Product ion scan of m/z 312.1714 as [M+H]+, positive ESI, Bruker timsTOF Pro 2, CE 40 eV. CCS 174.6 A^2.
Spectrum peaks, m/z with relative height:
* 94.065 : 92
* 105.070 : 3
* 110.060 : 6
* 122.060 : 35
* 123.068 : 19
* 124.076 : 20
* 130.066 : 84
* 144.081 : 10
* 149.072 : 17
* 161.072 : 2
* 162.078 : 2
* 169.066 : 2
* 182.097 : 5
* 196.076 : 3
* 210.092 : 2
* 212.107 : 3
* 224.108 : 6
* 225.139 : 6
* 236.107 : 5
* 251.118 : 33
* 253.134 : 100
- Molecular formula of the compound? C18H21N3O2
- Structure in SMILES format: CNC(=O)C1Cc2ccccc2CN1Cc1ccn(C)c(=O)c1
